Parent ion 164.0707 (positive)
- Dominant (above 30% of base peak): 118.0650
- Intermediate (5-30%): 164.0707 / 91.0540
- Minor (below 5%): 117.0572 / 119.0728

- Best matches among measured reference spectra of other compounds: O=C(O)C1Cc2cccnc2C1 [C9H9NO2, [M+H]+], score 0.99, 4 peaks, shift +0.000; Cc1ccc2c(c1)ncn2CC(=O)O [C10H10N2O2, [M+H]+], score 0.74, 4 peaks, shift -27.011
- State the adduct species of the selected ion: [M+H]+
- Monoisotopic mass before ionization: 163.0633
- Formulas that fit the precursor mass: C9H9NO2 (+0.6 ppm)
- Neutral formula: C9H9NO2
- Loss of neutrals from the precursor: CH2O2 (formic acid (or H2O + CO)) to 118.0650
- SMILES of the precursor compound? C1(C(=O)O)Cc2ccncc2C1
- Instrument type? Orbitrap ID-X
- Which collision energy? 45% (normalized)
